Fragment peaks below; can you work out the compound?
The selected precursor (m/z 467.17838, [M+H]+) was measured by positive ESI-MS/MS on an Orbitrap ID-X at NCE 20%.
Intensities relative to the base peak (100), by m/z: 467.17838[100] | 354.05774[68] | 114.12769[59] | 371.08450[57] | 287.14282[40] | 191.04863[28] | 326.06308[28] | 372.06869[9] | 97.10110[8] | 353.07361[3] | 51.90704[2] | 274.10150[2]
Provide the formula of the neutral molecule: C21H30N4O4S2. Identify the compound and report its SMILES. CCc1nc(-c2csc(S(=O)(=O)N3CCCC(C(=O)NC4CCC(C)CC4)C3)c2)no1. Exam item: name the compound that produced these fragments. 1-{[4-(5-ETHYL-1,2,4-OXADIAZOL-3-YL)THIOPHEN-2-YL]SULFONYL}-N-(4-METHYLCYCLOHEXYL)PIPERIDINE-3-CARBOXAMIDE.
